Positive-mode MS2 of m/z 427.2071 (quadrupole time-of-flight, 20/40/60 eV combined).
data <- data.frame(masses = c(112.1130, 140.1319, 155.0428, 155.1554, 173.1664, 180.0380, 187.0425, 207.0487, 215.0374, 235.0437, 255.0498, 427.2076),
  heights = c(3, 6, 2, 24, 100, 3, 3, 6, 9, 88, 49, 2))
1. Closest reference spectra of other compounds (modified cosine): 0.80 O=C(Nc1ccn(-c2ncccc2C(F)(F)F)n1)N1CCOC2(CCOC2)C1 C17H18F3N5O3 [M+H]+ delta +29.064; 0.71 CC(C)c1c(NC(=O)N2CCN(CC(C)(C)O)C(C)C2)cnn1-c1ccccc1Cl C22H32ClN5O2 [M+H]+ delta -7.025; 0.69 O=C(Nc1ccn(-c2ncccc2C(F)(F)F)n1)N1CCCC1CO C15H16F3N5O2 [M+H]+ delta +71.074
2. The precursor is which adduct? [M+H]+
3. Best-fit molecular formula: C19H25F3N6O2
4. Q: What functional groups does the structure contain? alcohol, tertiary amine, urea, pyridine, piperazine, pyrazole, trifluoromethyl
5. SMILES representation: CC1CN(CC(C)(C)O)CCN1C(=O)Nc1ccn(-c2ncccc2C(F)(F)F)n1
